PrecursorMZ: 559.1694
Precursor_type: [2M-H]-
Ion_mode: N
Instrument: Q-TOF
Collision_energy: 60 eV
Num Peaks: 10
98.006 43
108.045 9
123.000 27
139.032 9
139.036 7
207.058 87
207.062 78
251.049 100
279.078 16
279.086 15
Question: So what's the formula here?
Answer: C13H16N2O3S
Question: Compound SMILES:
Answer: Cc1csc(C2(NC(=O)C3CC3C(=O)O)CCC2)n1
